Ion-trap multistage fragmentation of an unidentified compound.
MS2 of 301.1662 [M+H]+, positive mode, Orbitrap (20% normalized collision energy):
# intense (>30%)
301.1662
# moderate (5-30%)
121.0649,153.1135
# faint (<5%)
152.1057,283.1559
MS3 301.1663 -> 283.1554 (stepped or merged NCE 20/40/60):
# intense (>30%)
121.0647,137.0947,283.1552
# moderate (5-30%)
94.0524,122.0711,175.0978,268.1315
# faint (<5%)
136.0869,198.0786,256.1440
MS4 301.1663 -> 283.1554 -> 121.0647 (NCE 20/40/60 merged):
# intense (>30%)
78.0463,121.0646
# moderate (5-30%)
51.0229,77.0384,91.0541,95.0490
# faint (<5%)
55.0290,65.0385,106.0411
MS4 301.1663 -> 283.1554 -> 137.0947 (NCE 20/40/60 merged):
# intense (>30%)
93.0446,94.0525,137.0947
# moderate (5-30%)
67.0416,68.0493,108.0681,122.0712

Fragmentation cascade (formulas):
C16H21N4O2+ -(H2O)-> C16H19N4O+ -(C8H10N4)-> C8H9O+
C16H21N4O2+ -(H2O)-> C16H19N4O+ -(C9H8NO)-> C7H11N3+
FORMULA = C16H20N4O2
SMILES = COc1ccc(CC(=O)NCc2ccnc(N(C)C)n2)cc1
